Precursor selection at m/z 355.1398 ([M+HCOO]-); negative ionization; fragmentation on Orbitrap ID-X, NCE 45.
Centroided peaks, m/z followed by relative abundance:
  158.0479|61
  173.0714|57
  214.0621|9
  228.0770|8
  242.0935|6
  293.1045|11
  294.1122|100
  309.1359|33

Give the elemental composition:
C17H18N4O2
Structure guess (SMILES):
COc1ccc(-c2[nH]ncc2C(=O)NCCn2cccc2)cc1
